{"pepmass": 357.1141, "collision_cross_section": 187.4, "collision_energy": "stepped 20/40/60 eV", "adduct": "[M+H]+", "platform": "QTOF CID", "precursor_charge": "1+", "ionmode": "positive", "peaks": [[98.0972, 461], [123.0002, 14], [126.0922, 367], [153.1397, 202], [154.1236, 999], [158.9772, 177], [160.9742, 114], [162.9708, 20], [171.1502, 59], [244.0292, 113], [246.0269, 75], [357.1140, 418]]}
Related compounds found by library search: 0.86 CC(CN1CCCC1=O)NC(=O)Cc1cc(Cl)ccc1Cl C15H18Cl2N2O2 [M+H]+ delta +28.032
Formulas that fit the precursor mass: C17H22Cl2N2O2 (+2.8 ppm), C20H20O4S (-3.9 ppm), C11H14F2N10S (-6.6 ppm), C14H22ClFO7 (+8.5 ppm), C9H18F5N4O3P (+8.9 ppm); 109 CHNOPSFCl formulas within 10 ppm
Q: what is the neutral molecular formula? C17H22Cl2N2O2
Main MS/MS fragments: 158.9772 C7H5Cl2+; 154.1236 C9H16NO+; 153.1397 C9H17N2+; 126.0922 C7H12NO+; 98.0972 C6H12N+
Structural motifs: amide; lactam; benzene ring; aryl chloride
Putative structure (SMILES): C1CCC(=O)N(CCCNC(=O)Cc2ccc(Cl)c(Cl)c2)CC1
